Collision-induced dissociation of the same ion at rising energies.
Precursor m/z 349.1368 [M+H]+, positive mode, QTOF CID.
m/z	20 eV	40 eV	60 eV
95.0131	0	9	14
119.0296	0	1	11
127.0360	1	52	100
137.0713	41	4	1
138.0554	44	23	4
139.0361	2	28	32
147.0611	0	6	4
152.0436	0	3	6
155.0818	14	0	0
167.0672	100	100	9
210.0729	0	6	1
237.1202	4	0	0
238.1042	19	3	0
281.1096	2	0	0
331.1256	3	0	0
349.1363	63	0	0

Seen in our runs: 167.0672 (C10H9F2+) tops the low-energy scan, 127.0360 (C7H5F2+) tops the high-energy scan.
fragments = 238.1042 C13H14F2NO+; 167.0672 C10H9F2+; 155.0818 C7H11N2O2+; 139.0361 C8H5F2+; 138.0554 C7H8NO2+; 137.0713 C7H9N2O+; 127.0360 C7H5F2+; 119.0296 C8H4F+
formula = C18H18F2N2O3
smiles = C(CNC(=O)C1(c2ccc(F)cc2F)CCC1)NC(=O)c1ccco1
